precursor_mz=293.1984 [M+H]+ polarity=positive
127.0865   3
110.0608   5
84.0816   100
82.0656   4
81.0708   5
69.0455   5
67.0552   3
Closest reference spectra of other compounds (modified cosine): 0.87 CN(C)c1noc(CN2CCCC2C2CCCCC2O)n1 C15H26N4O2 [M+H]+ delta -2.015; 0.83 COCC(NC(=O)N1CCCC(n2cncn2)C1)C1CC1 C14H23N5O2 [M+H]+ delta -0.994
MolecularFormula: C15H24N4O2
What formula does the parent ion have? C15H25N4O2+
Tentative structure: O=C(NC1CCC(O)CC1)N1CCC(n2ccnc2)CC1
Known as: 4-(1H-imidazol-1-yl)-N-[(1r,4r)-4-hydroxycyclohexyl]piperidine-1-carboxamide
Instrument: Bruker timsTOF Pro 2
Energy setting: 40 eV
